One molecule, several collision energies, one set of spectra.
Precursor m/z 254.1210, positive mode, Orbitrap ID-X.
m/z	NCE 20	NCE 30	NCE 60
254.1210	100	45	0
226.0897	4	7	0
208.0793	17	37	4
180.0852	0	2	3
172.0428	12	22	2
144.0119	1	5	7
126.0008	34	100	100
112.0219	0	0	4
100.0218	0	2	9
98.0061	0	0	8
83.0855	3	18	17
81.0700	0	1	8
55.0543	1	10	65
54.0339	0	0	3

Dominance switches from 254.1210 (C13H20NO2S+) to 126.0008 (C5H4NOS+) across the collision energy range.
Adduct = [M+H]+
Fragments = 208.0793 C11H14NOS+; 172.0428 C7H10NO2S+; 126.0008 C5H4NOS+; 83.0855 C6H11+; 55.0543 C4H7+
Formula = C13H19NO2S
Smiles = CCOC(=O)c1c(C2CCCCC2)csc1N
Name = ethyl 2-amino-4-cyclohexylthiophene-3-carboxylate
